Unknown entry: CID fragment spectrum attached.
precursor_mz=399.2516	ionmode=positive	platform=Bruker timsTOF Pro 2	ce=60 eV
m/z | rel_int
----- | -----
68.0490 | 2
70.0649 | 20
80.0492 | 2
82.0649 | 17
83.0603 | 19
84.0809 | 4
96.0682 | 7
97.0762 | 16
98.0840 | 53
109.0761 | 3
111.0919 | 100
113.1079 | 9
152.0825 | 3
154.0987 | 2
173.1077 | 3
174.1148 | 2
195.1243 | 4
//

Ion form [M+H]+; neutral M computed as 399.2516 - 1.0073 = 398.2443.
A 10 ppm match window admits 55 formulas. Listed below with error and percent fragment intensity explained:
C18H31FN6O3 +0.4 ppm, 100%
C19H35N4O3P -0.9 ppm, 100%
C21H30N6O2 +3.3 ppm, 100%
C18H34N6O2S -5.2 ppm, 100%
C16H31ClN10 +5.4 ppm, 99%
Tie-break: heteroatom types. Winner C21H30N6O2 (+3.3 ppm, RDBE 10); runner-up C18H31FN6O3 needs more element kinds.
Identify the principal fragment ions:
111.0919 C6H11N2+, loss of C15H20N4O2
98.0840 C5H10N2+, loss of C16H21N4O2
83.0603 C4H7N2+, loss of C17H24N4O2
82.0649 C5H8N+, loss of C16H23N5O2
70.0649 C4H8N+, loss of C17H23N5O2
Pieces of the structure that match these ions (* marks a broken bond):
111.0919 *CN1CCN(C*)CC1
Taken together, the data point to 2-{4-[(3-methyl-1,2,4-oxadiazol-5-yl)methyl]piperazin-1-yl}-1-[4-(3-methylphenyl)piperazin-1-yl]ethan-1-one (C21H30N6O2; Cc1cccc(N2CCN(C(=O)CN3CCN(Cc4nc(C)no4)CC3)CC2)c1).
